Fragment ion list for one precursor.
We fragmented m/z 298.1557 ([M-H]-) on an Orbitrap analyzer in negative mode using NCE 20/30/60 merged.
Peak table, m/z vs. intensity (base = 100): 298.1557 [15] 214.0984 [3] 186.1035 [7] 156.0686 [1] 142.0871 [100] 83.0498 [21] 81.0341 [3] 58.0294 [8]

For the [M-H]- case the neutral comes to 298.1557 + 1.0073 = 299.1630 Da.
Got 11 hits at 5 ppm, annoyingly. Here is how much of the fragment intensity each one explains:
C9H25N5O4S +0.8 ppm, 98%
C17H21N3O2 -1.3 ppm, 100%
C8H23FN7O2P -1.7 ppm, 99%
C10H18FN9O +3.8 ppm, 31%
Tie-break: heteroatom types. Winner C17H21N3O2 (-1.3 ppm, RDBE 9); runner-up C8H23FN7O2P needs more element kinds.
Fragments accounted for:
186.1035 C11H12N3-, loss of C6H8O2
142.0871 C7H12NO2-, loss of C10H8N2
83.0498 C5H7O-, loss of C12H13N3O
81.0341 C5H5O-, loss of C12H15N3O
58.0294 C2H4NO-, loss of C15H16N2O
Pieces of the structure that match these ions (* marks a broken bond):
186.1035 *N(C)Cc1cc(-c2ccccc2)n[nH]1
142.0871 *N(C)C(=O)C1(O)CCCC1
83.0498 *C1(O)CCCC1
58.0294 *C(=O)N(*)C
Record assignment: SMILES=c1ccc(-c2cc(CN(C)C(=O)C3(O)CCCC3)[nH]n2)cc1; formula=C17H21N3O2
